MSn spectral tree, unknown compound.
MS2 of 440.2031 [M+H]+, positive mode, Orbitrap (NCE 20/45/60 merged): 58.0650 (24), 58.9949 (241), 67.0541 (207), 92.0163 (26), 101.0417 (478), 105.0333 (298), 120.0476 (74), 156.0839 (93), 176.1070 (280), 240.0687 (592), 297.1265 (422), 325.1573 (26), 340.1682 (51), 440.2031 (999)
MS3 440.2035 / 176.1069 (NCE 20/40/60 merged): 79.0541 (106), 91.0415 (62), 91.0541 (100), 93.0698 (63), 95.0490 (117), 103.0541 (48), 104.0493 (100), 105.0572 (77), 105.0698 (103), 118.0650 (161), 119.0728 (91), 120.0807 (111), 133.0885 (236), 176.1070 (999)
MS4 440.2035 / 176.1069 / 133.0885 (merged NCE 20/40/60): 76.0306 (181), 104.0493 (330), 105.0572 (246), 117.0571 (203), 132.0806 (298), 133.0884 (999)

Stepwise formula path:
C21H34N3O3S2+, minus C10H20N2O2S2 gives C11H14NO+, minus C2H3O gives C9H11N+
Formula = C21H33N3O3S2
Smiles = N1(C(=O)c2ccc(S(=O)(=O)N(CC)CC)cc2)CCCN(C2CCSCC2)CC1
Name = N,N-diethyl-4-[4-(thian-4-yl)-1,4-diazepane-1-carbonyl]benzene-1-sulfonamide
